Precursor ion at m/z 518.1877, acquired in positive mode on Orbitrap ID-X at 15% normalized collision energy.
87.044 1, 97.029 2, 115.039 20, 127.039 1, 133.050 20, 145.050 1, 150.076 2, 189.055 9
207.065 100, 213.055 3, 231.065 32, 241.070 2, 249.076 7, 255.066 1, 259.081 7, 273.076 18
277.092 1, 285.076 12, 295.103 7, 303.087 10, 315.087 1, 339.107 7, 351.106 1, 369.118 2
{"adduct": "[M+NH4]+", "candidate_formulas": "C33H25O3P (-0.5 ppm), C25H21FN8OS (-0.9 ppm), C22H28O13 (+1.8 ppm), C14H29ClF3N6O6P (+2.4 ppm), C19H32O13S (-5.0 ppm); 219 CHNOPSFCl formulas within 5 ppm", "formula": "C22H28O13", "class": "Organic oxygen compounds > Organooxygen compounds > Carbohydrates and carbohydrate conjugates", "smiles": "O=C(O)CCc1cc2ccoc2cc1OC1OC(COC2OCC(O)(CO)C2O)C(O)C(O)C1O"}
